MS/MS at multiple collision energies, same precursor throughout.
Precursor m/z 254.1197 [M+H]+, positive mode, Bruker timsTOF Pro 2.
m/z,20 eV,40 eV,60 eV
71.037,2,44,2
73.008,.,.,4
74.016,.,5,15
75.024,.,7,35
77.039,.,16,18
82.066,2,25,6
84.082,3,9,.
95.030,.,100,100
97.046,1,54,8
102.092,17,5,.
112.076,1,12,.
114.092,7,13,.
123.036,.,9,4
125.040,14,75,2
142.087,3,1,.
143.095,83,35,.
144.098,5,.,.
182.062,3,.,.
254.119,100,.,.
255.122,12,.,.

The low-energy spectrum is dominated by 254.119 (C13H17FNO3+), the high-energy spectrum by 95.030 (C6H4F+).
MS2 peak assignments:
143.095 C7H13NO2+; 125.040 C7H6FO+; 114.092 C6H12NO+; 112.076 C6H10NO+; 102.092 C5H12NO+; 97.046 C6H6F+; 95.030 C6H4F+; 82.066 C5H8N+
Identify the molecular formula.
C13H16FNO3
What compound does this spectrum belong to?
2-(4-fluorophenoxy)-1-[3-(hydroxymethyl)-3-methylazetidin-1-yl]ethan-1-one
Inferred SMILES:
C1(C)(CO)CN(C(=O)COc2ccc(F)cc2)C1
